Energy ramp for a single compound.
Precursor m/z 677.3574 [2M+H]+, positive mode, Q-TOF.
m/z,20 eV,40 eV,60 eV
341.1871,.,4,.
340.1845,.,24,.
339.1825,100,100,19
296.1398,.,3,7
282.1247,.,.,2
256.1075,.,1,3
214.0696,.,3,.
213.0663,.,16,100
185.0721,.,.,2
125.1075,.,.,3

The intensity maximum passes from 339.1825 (C19H23N4O2+) at low energy to 213.0663 (C12H9N2O2+) at high energy.
fragments	339.1825 C19H23N4O2+, 213.0663 C12H9N2O2+
formula	C19H22N4O2
name	1-cyclopropyl-4-[3-(5-cyclopropyl-1,2,4-oxadiazol-3-yl)benzoyl]piperazine
smiles	O=C(c1cccc(-c2noc(C3CC3)n2)c1)N1CCN(C2CC2)CC1
